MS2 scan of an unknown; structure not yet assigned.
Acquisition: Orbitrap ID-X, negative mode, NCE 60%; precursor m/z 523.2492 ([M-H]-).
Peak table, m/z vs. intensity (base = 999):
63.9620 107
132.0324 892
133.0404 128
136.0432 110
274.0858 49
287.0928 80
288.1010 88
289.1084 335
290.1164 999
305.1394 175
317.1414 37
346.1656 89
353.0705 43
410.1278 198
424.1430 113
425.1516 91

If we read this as [M-H]-, the neutral should be 523.2492 + 1.0073 = 524.2565 Da.
The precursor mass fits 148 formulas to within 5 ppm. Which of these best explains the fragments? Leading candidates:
C26H38ClFN4O4 -0.2 ppm, 82%
C25H38FN4O5P +0.2 ppm, 82%
C27H36N6O3S -0.9 ppm, 94%
C27H42ClN2O4P -1.1 ppm, 87%
C24H34F2N6O5 +1.1 ppm, 87%
The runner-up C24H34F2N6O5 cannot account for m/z 63.9620, which C27H36N6O3S explains as O2S-.
Most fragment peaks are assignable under C27H36N6O3S, so it is kept (-0.9 ppm, RDBE 13).
Consistent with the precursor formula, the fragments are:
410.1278 C20H20N5O3S-, loss of C7H15N
353.0705 C17H13N4O3S-, loss of C10H22N2
346.1656 C20H20N5O-, loss of C7H15NO2S
317.1414 C19H17N4O-, loss of C8H18N2O2S
136.0432 C4H10NO2S-, loss of C23H25N5O
63.9620 O2S-, loss of C27H35N6O
Annotated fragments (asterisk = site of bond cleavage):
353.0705 *Oc1ccc(Nc2ncc(C)c(Nc3cccc(S(*)(=O)=O)c3)n2)cc1
317.1414 *CCOc1ccc(Nc2ncc(C)c(Nc3cccc(*)c3)n2)cc1
136.0432 *S(=O)(=O)NC(C)(C)C
The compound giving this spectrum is Fedratinib, C27H36N6O3S, SMILES O=S(=O)(NC(C)(C)C)c1cccc(Nc2nc(Nc3ccc(OCCN4CCCC4)cc3)ncc2C)c1.
What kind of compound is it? Benzenoids > Benzene and substituted derivatives > Benzenesulfonamides
